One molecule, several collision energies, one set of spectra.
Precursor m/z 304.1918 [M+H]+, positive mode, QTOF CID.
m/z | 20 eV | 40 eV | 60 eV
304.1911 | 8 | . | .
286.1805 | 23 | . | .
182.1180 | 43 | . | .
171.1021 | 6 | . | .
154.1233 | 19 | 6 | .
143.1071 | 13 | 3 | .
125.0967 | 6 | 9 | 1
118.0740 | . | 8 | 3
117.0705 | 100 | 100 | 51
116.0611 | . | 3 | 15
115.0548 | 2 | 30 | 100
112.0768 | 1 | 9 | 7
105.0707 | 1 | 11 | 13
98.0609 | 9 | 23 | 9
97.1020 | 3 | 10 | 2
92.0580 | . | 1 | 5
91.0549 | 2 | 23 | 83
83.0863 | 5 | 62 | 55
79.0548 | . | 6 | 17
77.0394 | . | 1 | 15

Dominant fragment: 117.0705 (C9H9+) at low energy, 115.0548 (C9H7+) at high energy.
fragments: 286.1805 C18H24NO2+; 182.1180 C10H16NO2+; 154.1233 C9H16NO+; 143.1071 C8H15O2+; 117.0705 C9H9+; 115.0548 C9H7+; 105.0707 C8H9+; 98.0609 C5H8NO+
formula: C18H25NO3
smiles: CC(C)CC(C)(CC(=O)O)C(=O)N1CCC1c1ccccc1
